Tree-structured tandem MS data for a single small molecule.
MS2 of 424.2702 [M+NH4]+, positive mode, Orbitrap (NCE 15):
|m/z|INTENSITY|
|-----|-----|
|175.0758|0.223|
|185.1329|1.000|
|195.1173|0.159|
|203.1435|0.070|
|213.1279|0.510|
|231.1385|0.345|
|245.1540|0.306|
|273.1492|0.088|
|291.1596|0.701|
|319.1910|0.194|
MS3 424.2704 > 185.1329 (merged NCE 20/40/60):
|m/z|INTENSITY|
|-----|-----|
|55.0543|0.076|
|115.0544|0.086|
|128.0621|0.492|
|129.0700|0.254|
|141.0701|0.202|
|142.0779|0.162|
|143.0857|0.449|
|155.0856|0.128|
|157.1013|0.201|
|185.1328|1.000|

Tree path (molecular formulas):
C23H38NO6+ -(C9H21NO6)-> C14H17+
Formula: C23H34O6
Class: Prenol lipids / Terpene lactones
Smiles: C=C1C(=O)OC2CC(C)=C(C(C)CCCOC(C)=O)C(OC(=O)CC(C)CC)C12
